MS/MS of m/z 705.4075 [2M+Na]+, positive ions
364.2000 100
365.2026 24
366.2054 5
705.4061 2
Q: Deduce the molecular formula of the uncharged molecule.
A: C20H27N3O2
Q: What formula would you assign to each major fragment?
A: 364.2000 C20H27N3NaO2+
Q: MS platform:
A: Bruker timsTOF Pro 2
Q: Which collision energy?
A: 20/40/60 eV combined
Q: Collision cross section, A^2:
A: 265.0
